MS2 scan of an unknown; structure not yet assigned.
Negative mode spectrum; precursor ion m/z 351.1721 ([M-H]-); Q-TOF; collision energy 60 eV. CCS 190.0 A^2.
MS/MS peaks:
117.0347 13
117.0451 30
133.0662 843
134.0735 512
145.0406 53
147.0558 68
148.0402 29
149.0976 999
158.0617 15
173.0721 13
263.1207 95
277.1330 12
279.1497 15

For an [M-H]- ion, the uncharged species has mass 351.1721 + 1.0073 = 352.1794 Da.
Only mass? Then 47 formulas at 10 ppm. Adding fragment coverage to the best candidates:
C14H24N8OS 0.0 ppm, 100%
C21H24N2O3 +1.9 ppm, 100%
C16H25ClN6O +4.4 ppm, 100%
C15H25N6O2P +4.9 ppm, 100%
C14H21FN8O2 +6.3 ppm, 100%
Fragment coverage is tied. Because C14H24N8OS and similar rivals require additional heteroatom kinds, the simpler C21H24N2O3 is chosen (+1.9 ppm; RDBE 11).
MS2 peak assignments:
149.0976 C10H13O-, loss of C11H10N2O2
147.0558 C8H7N2O-, loss of C13H16O2
145.0406 C8H5N2O-, loss of C13H18O2
134.0735 C9H10O-, loss of C12H13N2O2
133.0662 C9H9O-, loss of C12H14N2O2
Answer: C21H24N2O3, CC(Oc1cccc(C(C)(C)C)c1)C(=O)Nc1cccc2c1CNC2=O
